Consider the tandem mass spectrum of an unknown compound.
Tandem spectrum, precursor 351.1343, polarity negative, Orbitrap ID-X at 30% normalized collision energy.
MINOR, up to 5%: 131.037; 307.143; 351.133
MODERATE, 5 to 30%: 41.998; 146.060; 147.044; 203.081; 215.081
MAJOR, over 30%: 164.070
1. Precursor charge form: [M-H]-
2. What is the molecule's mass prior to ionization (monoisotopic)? 352.1423
3. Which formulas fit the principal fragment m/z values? 203.081 C11H11N2O2-; 164.070 C9H10NO2-; 147.044 C9H7O2-; 146.060 C9H8NO-; 41.998 CNO-
4. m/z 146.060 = C9H8NO-
5. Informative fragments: 41.998 = cyanate
6. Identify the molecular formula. C20H20N2O4
7. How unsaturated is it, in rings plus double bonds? 12
8. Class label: Amino acids, peptides, and analogues
9. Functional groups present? carboxylic acid, amide, methoxy, benzene ring, indole
10. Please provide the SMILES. COc1ccc2c(ccn2CC(=O)NC(Cc2ccccc2)C(=O)O)c1
